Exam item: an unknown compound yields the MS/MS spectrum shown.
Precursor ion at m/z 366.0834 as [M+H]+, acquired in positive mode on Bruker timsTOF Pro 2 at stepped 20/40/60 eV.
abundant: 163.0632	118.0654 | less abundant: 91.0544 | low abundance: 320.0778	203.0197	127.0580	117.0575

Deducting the [M+H]+ adduct from the precursor gives 366.0834 - 1.0073 = 365.0761 Da.
Of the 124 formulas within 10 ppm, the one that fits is C17H19NO4S2 (+1.6 ppm, RDBE 9).
Fragment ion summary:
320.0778 C16H18NO2S2+, loss of formic acid (or H2O + CO) (CH2O2)
203.0197 C8H11O2S2+, loss of C9H9NO2
118.0654 C8H8N+, loss of C9H12O4S2
91.0544 C7H7+, loss of C10H13NO4S2; benzyl/tropylium
The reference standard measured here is 1-[(5-tert-butylthiophen-2-yl)sulfonyl]-2,3-dihydro-1H-indole-2-carboxylic acid, C17H19NO4S2, CC(C)(C)c1ccc(S(=O)(=O)N2c3ccccc3CC2C(=O)O)s1.
